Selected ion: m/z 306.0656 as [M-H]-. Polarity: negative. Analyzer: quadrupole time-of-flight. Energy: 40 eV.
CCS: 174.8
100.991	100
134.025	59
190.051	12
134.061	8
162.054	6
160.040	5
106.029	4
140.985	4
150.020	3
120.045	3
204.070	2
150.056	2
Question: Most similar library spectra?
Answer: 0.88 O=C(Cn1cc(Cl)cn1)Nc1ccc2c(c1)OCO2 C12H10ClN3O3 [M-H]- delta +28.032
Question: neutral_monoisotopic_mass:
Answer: 307.0724
Question: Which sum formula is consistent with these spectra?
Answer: C14H14ClN3O3
Question: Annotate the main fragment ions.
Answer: 190.051 C10H8NO3-, 160.040 C9H6NO2-, 134.061 C8H8NO-, 134.025 C7H4NO2-, 100.991 C3H2ClN2-
Question: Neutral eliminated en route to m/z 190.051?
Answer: C4H5ClN2
Question: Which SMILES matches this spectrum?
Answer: O=C(Cn1cc(Cl)cn1)Nc1ccc2c(c1)OCCCO2
